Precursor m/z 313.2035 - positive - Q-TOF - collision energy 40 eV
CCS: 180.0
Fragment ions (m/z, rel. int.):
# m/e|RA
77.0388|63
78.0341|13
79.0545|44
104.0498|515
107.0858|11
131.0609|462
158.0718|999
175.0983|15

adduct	[M+H]+
neutral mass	312.1950
formula	C18H24N4O
groups	methoxy, secondary amine, benzene ring
name	(3aR,5S,6aS)-5-methoxy-N-{[4-(1H-1,2,4-triazol-1-yl)phenyl]methyl}-octahydropentalen-2-amine
smiles	COC1CC2CC(NCc3ccc(-n4cncn4)cc3)CC2C1
